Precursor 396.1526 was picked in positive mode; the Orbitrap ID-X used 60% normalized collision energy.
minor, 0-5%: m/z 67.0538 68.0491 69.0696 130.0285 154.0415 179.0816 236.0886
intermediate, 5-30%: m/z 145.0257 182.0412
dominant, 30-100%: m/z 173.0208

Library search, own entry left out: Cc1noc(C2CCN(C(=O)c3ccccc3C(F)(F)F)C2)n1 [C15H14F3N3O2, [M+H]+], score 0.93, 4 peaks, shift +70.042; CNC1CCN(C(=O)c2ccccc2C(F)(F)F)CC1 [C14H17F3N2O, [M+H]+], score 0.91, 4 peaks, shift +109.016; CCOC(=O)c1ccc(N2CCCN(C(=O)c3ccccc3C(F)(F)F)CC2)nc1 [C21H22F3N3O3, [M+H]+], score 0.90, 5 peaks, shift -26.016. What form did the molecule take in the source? [M+H]+. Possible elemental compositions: C17H17N9O3 (-0.3 ppm), C19H20F3N3O3 (-0.9 ppm), C14H18FN9O4 (-3.2 ppm); 67 CHNOPSFCl formulas within 5 ppm. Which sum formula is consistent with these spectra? C19H20F3N3O3. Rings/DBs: 10. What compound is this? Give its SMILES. O=C(c1ccccc1C(F)(F)F)N1CCC(N2CC(=O)N(C3CC3)C2=O)CC1.
